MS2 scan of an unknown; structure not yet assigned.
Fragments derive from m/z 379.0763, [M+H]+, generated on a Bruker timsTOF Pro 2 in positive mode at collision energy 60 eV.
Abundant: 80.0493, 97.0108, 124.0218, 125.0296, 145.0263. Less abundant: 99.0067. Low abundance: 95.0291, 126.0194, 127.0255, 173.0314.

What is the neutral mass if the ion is [M+H]+? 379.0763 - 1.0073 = 378.0690 Da.
Elemental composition C15H17F3N2O2S2 (+1.8 ppm, RDBE 7), picked from 179 formulas within 10 ppm.
Fragments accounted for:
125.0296 C6H7NS+, loss of C9H11F3NO2S
124.0218 C6H6NS+, loss of C9H12F3NO2S
97.0108 C5H5S+, loss of C10H13F3N2O2S
Fragment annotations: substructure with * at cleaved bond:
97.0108 *C(*)c1cccs1
The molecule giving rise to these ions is N(C)(C)C(CNS(=O)(=O)c1ccc(C(F)(F)F)cc1)c1cccs1 (C15H17F3N2O2S2).
Closely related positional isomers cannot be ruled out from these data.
